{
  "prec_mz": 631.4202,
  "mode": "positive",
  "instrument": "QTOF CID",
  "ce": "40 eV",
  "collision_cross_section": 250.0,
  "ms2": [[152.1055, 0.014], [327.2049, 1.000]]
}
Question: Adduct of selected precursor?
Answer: [2M+Na]+
Question: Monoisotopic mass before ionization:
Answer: 304.2151
Question: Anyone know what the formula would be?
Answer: C18H28N2O2
Question: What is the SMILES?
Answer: O=C(NCc1c(C)cc(C)cc1C)N1CCC(COCC)C1
